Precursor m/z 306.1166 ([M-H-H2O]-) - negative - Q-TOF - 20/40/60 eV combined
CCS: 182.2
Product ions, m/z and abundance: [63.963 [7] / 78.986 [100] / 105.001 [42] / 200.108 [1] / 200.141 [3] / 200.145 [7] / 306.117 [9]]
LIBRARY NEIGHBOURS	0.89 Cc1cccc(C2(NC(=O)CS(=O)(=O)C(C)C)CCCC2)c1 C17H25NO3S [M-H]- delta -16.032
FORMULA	C16H23NO4S
SMILES	CC(NC(=O)CS(=O)(=O)CCO)c1ccc2c(c1)CCCC2
